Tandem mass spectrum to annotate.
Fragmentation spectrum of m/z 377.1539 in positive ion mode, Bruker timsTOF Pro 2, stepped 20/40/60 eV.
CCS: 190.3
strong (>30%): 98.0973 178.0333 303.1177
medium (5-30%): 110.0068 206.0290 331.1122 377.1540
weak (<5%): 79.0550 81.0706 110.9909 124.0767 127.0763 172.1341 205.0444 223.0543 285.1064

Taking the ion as [M+H]+, the neutral mass is 377.1539 - 1.0073 = 376.1466 Da.
At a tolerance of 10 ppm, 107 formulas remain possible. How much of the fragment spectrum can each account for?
C12H24N8O2S2 +0.7 ppm, 99%
C19H24N2O4S +2.5 ppm, 100%
C11H20N8O7 +3.0 ppm, 91%
Fragment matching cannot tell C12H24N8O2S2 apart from C19H24N2O4S; the correct formula is C19H24N2O4S (+2.5 ppm, RDBE 9).
The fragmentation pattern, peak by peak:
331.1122 C17H19N2O3S+, loss of ethanol (C2H6O)
303.1177 C16H19N2O2S+, loss of C3H6O2 (methyl acetate or propionic acid)
206.0290 C10H8NO2S+, loss of C9H17NO2
178.0333 C9H8NOS+, loss of C10H17NO3
98.0973 C6H12N+, loss of C13H13NO4S
81.0706 C6H9+, loss of C13H16N2O4S
Bond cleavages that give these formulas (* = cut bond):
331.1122 *C(=O)C1(NC(=O)Cc2nc(-c3cccs3)oc2C)CCCCC1
303.1177 *C1(NC(=O)Cc2nc(-c3cccs3)oc2C)CCCCC1
206.0290 *C(=O)Cc1nc(-c2cccs2)oc1C
178.0333 *Cc1nc(-c2cccs2)oc1C
The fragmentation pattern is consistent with CCOC(=O)C1(NC(=O)Cc2nc(-c3cccs3)oc2C)CCCCC1, formula C19H24N2O4S.
